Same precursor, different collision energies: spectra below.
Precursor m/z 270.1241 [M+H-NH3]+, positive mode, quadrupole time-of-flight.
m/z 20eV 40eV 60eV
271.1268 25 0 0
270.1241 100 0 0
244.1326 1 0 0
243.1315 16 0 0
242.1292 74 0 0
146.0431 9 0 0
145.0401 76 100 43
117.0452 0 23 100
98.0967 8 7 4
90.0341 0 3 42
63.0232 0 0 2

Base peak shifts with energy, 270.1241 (C15H16N3O2+) first, then 117.0452 (C7H5N2+) at the top of the ramp.
1. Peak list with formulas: 242.1292 C14H16N3O+, 145.0401 C8H5N2O+, 117.0452 C7H5N2+
2. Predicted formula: C15H18N4O2
3. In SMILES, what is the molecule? CC1CCN(C(=O)c2cc3cccnc3[nH]2)C(C(N)=O)C1
